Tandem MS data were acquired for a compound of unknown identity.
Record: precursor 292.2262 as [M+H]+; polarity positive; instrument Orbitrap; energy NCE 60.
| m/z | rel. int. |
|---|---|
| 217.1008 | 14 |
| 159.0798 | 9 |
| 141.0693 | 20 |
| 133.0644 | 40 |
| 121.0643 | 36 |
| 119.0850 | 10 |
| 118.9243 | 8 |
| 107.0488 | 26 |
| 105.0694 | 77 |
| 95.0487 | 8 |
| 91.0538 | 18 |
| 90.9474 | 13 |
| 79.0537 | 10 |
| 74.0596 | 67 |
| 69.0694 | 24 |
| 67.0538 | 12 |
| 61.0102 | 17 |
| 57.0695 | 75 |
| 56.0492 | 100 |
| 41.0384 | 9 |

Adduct [M+H]+ -> M = 292.2262 - 1.0073 = 291.2189 Da
Against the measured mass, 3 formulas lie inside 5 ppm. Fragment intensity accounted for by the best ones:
C13H30ClN5 -0.2 ppm, 35%
C11H26FN7O +2.2 ppm, 48%
C18H29NO2 -3.1 ppm, 86%
Chosen: C18H29NO2. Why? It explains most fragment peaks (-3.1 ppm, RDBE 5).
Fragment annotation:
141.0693 C11H9+, loss of C7H21NO2
133.0644 C9H9O+, loss of C9H21NO
121.0643 C8H9O+, loss of C10H21NO
107.0488 C7H7O+, loss of C11H23NO
105.0694 C8H9+, loss of C10H21NO2
74.0596 C3H8NO+, loss of C15H22O
69.0694 C5H9+, loss of C13H21NO2
57.0695 C4H9+, loss of C14H21NO2; butyl cation
56.0492 C3H6N+, loss of C15H24O2
On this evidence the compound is penbutolol (C18H29NO2), SMILES CC(C)(C)NCC(O)COc1ccccc1C1CCCC1.
